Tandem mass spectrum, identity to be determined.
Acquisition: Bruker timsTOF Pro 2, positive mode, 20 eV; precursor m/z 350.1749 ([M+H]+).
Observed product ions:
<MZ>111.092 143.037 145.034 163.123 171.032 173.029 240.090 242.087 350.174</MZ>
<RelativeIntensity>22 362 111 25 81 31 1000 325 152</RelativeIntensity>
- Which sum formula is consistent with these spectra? C17H24ClN5O
- Deduced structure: Cc1nn(CC(=O)N2CCCC2c2c(C)nn(C)c2C)c(C)c1Cl
